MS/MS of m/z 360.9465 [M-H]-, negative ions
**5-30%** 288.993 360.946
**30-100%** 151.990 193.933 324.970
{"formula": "C14H10Cl4N2O", "fragments": "324.970 C14H8Cl3N2O-, 288.993 C14H7Cl2N2O-, 193.933 C6H3Cl3N-, 151.990 C7H3ClNO-", "smiles": "CC(=NNc1c(Cl)cc(Cl)cc1Cl)c1cc(Cl)ccc1O", "name": "Mitochondrial Fusion Promoter M1", "instrument": "Orbitrap ID-X", "collision_energy": "NCE 20/30/60 merged"}
